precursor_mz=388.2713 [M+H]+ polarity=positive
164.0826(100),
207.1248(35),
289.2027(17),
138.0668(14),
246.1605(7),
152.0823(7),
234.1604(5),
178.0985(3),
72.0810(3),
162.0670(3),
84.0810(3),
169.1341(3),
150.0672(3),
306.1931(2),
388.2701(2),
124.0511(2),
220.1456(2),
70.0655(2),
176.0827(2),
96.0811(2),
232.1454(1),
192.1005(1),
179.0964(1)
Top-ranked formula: C21H33N5O2. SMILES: O=C(CN1CCCN(c2cncc(OCC3CCCC3)n2)CC1)N1CCCC1. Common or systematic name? 2-{4-[6-(cyclopentylmethoxy)pyrazin-2-yl]-1,4-diazepan-1-yl}-1-(pyrrolidin-1-yl)ethan-1-one. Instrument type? Bruker timsTOF Pro 2. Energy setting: 40 eV. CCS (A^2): 198.7.
